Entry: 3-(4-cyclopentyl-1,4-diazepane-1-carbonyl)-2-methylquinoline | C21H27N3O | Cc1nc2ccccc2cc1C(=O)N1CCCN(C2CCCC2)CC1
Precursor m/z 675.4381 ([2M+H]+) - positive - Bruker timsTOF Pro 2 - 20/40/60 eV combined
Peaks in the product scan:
TALL, over 30%	338.222 [C21H28N3O+]
MEDIUM, 5 to 30%	170.060 [C11H8NO+]
SHORT, up to 5%	98.085 [C5H10N2+], 167.153 [C10H19N2+], 172.074 [C11H10NO+]
